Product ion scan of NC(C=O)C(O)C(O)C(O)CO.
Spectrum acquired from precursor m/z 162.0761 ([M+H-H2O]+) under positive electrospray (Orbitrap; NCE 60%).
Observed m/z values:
>30%:
72.0444, 60.0444, 56.0495, 44.0496
5-30%:
97.0286, 85.0286, 84.0445, 70.0652, 69.0335, 68.0495, 57.0335, 55.0179, 45.0336, 43.0179, 42.0339, 41.0387
